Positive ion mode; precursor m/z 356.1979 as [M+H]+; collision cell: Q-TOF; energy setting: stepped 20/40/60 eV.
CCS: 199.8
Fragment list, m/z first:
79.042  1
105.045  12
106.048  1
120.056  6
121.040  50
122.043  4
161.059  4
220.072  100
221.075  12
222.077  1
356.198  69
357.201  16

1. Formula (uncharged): C20H25N3O3
2. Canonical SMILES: CC1(C)C2CCC1(C)C(OC(=O)CCc1nc(-c3cccnc3)no1)C2
